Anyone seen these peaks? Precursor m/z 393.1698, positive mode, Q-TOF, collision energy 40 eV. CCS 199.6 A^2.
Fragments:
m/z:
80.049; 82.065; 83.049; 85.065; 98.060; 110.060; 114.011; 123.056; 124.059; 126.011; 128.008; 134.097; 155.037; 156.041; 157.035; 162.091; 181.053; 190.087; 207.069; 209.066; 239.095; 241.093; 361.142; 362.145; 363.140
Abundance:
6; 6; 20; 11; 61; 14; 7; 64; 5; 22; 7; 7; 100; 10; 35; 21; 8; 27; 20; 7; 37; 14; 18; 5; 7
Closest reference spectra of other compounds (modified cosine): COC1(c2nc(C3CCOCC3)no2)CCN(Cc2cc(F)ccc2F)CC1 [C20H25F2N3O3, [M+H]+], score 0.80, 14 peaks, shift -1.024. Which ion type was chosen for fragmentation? [M+H]+. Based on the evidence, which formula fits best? C19H25ClN4O3. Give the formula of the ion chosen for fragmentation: C19H26ClN4O3+. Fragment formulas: 239.095 C12H16ClN2O+; 155.037 C7H8ClN2+; 123.056 C6H7N2O+. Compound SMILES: COC1(c2nc(C3CCOCC3)no2)CCN(Cc2ccncc2Cl)CC1.
